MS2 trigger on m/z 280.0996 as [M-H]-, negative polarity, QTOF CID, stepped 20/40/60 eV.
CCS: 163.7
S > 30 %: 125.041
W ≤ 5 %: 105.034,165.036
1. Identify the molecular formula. C14H16FNO4
2. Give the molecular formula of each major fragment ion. 125.041 C7H6FO-; 105.034 C7H5O-
3. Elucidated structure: Cc1ccc(F)c(OCC(=O)N(CC(=O)O)C2CC2)c1
